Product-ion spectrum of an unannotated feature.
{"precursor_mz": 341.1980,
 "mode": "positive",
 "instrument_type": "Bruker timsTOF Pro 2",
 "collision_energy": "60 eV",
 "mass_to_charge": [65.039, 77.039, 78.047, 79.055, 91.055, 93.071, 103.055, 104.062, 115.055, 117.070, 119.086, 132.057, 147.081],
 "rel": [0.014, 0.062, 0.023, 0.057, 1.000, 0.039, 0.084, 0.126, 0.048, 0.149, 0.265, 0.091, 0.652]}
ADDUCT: [M+H]+
NEUTRAL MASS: 340.1899
PRECURSOR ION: C19H25N4O2+
FRAGMENTS: 147.081 C10H11O+; 119.086 C9H11+; 91.055 C7H7+
DIAGNOSTIC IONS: 91.055 = benzyl/tropylium; 77.039 = phenyl
FORMULA: C19H24N4O2
RDBE: 10
GROUPS: amide; benzene ring; piperidine; pyrazole
SMILES: CC(C)c1ccc(C(=O)N2CCCC(c3cc(C(N)=O)[nH]n3)C2)cc1
